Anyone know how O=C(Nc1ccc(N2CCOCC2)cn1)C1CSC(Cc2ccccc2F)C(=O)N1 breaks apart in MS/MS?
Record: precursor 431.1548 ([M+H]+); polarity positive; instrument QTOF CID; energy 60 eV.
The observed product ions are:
180.114; 999 / 206.094; 513 / 163.085; 406 "C9H11N2O+" / 96.068; 355 / 153.017; 341 "C8H6FS+" / 95.061; 330 "C5H7N2+" / 204.114; 316 "C11H14N3O+" / 109.045; 297 "C7H6F+" / 179.106; 289 / 162.072; 285 "C10H9FN+" /
179.033; 215 "C10H8FS+" / 178.100; 202 / 150.072; 202 "C9H9FN+" / 136.074; 195 / 300.151; 175 / 205.121; 170 / 220.108; 162 "C11H14N3O2+" / 196.060; 141 "C10H11FNS+" / 135.057; 122 / 121.064; 119
